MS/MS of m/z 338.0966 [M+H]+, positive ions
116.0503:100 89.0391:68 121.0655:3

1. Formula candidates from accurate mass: C16H9F2N7 (+1.7 ppm), C9H17FN7O2PS (+2.1 ppm), C15H13F6NO (-2.4 ppm), C18H15N3O2S (+2.4 ppm); 86 CHNOPSFCl formulas within 10 ppm
2. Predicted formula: C18H15N3O2S
3. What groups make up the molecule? methoxy, nitrile, thioether, benzene ring
4. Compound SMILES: COc1cccc(Cc2nnc(SCc3ccc(C#N)cc3)o2)c1
5. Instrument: Bruker timsTOF Pro 2
6. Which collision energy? 60 eV
7. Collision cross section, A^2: 184.4
